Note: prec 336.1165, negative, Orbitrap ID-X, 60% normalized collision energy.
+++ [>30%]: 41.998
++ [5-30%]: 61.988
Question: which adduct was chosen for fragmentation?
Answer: [M-H]-
Question: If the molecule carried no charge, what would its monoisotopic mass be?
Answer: 337.1238
Question: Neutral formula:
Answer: C16H17F2N3O3
Question: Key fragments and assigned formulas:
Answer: 41.998 CNO-
Question: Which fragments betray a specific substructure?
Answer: 41.998 = cyanate
Question: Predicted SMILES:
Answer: O=C(CCc1cccc(F)c1F)N1CCCC(c2n[nH]c(=O)o2)C1
